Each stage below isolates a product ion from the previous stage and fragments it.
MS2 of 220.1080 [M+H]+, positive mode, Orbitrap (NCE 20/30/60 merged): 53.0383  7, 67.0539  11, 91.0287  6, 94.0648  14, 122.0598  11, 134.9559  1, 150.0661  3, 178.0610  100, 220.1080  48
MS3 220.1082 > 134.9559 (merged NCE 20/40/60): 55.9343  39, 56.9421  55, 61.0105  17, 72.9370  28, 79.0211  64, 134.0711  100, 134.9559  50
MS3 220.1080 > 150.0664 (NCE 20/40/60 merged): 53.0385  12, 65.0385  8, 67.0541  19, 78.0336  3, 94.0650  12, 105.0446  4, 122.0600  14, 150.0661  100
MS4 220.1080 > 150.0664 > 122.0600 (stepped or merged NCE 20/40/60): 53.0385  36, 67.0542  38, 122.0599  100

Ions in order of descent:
C11H14N3O2+ -(C4H6O)-> C7H8N3O+ -(N2)-> C7H8NO+
FORMULA	C11H13N3O2
SMILES	Cc1cc(C(=O)O)c2cnn(C(C)C)c2n1
